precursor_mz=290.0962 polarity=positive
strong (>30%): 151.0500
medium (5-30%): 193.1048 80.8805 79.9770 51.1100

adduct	[M+H]+
neutral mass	289.0885
candidate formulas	C12H9F2N7 (+0.6 ppm), C14H15N3O2S (+1.5 ppm), C13H17ClFNO3 (+2.9 ppm); 42 CHNOPSFCl formulas within 10 ppm
formula	C14H15N3O2S
fragments	151.0500 C7H7N2O2+
rdbe	9
smiles	CSc1ccccc1NC(=O)Cn1nc(C)ccc1=O
instrument	Bruker timsTOF Pro 2
collision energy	20 eV
ccs	234.7
